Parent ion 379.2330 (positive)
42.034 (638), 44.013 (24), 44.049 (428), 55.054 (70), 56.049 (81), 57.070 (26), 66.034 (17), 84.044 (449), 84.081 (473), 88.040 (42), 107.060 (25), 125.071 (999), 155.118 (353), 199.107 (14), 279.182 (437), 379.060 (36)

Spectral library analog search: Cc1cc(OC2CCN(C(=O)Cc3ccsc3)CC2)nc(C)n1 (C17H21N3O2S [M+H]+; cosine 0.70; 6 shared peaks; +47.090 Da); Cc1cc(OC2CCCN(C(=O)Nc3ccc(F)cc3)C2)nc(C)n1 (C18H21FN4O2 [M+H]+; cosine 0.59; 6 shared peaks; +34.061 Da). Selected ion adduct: [M+H]+. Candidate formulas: C21H37Cl2F (+0.2 ppm), C12H27FN10O3 (+1.5 ppm), C10H29F3N10S (+2.1 ppm), C19H30N4O4 (-2.6 ppm); 18 CHNOPSFCl formulas within 5 ppm. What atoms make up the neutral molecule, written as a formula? C19H30N4O4. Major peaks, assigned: 279.182 C14H23N4O2+, 125.071 C6H9N2O+, 84.081 C5H10N+, 84.044 C4H6NO+, 42.034 C2H4N+. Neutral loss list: C5H8O2 (a Boc group, as isobutene + CO2) to 279.182. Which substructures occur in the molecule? amide, carbamate, piperidine, pyrimidine. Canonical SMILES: Cc1cc(OC2CCN(C(=O)C(C)NC(=O)OC(C)(C)C)CC2)nc(C)n1. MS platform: Orbitrap ID-X, MSn scans merged into one pseudo-MS2. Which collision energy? stepped or merged NCE 15/20/40/60.
